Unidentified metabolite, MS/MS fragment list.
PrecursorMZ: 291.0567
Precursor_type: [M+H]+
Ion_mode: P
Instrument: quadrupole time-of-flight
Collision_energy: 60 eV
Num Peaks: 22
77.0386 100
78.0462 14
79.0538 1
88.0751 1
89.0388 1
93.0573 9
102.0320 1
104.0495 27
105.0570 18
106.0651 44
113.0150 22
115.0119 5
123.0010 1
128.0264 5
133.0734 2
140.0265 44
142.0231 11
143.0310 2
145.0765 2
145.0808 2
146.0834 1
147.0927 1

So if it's [M+H]+, the molecule itself is 291.0567 - 1.0073 = 290.0494 Da.
Of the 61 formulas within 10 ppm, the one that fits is C11H15ClN2O3S (+0.8 ppm, RDBE 5).
Fragment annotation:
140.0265 C7H7ClN+, loss of C4H9NO3S
113.0150 C6H6Cl+, loss of C5H10N2O3S
106.0651 C7H8N+, loss of C4H8ClNO3S
104.0495 C7H6N+, loss of C4H10ClNO3S
77.0386 C6H5+, loss of C5H11ClN2O3S; phenyl
Fragmentation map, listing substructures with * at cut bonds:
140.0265 *Nc1ccc(C)c(Cl)c1
113.0150 *c1ccc(*)c(Cl)c1
106.0651 *Nc1ccc(C)c(*)c1
104.0495 *Nc1ccc(C)c(*)c1
Identified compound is N-(3-chloro-4-methylphenyl)morpholine-4-sulfonamide; C11H15ClN2O3S; Cc1ccc(NS(=O)(=O)N2CCOCC2)cc1Cl
